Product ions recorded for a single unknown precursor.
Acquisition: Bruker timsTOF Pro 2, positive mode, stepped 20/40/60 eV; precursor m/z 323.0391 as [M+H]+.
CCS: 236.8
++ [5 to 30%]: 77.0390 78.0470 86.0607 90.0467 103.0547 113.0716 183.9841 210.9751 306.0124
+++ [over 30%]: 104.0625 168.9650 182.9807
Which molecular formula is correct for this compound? C14H15BrN2O2. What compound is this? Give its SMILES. CCc1oncc1NC(=O)CCc1ccccc1Br. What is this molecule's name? 3-(2-bromophenyl)-N-(5-ethyl-1,2-oxazol-4-yl)propanamide.
